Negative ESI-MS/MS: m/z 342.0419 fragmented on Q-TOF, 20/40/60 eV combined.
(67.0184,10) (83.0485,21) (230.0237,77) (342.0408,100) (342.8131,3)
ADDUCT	[M-H]-
CANDIDATE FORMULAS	C14H15Cl2N3O3 (+0.4 ppm), C12H20Cl2NO4P (-4.4 ppm), C9H17N3O7S2 (-4.7 ppm), C10H19ClN3O4PS (-8.9 ppm), C11H19Cl2N3O3S (-9.4 ppm); 105 CHNOPSFCl formulas within 10 ppm
FORMULA	C14H15Cl2N3O3
FRAGMENTS	230.0237 C9H10Cl2N3-, 83.0485 C5H7O-, 67.0184 C4H3O-
GROUPS	carboxylic acid; amide; pyridine; piperazine; aryl chloride
SMILES	O=C(O)C1CC1C(=O)N1CCN(c2ncc(Cl)cc2Cl)CC1
NAME	2-[4-(3,5-dichloropyridin-2-yl)piperazine-1-carbonyl]cyclopropane-1-carboxylic acid
